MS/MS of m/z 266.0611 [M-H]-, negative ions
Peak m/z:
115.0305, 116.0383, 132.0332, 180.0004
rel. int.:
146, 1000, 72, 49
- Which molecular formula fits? C11H13N3O3S
- Interpreted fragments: 180.0004 C7H4N2O2S-, 116.0383 C7H4N2-, 115.0305 C7H3N2-
- Candidate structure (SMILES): Cc1ncc(S(=O)(=O)N2CCC(O)C2)cc1C#N
- Instrument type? Bruker timsTOF Pro 2
- Which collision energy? 40 eV
